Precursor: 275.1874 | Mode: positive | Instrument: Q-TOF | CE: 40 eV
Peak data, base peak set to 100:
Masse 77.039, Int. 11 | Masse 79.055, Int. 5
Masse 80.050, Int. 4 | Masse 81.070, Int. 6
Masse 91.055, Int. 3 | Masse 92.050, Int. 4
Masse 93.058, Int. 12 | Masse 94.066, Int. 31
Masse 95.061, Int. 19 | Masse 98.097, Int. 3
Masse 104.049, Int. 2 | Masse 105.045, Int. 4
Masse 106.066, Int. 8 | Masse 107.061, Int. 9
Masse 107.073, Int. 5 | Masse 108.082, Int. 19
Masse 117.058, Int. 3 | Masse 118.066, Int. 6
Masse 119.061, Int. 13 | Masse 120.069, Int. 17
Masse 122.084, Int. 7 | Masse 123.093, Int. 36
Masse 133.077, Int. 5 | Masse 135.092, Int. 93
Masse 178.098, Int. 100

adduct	[M+H]+
neutral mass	274.1794
formula	C15H22N4O
rdbe	7
groups	urea, pyrazole
smiles	Cn1ncc(C2CC2)c1CNC(=O)NC1C2CCCC21
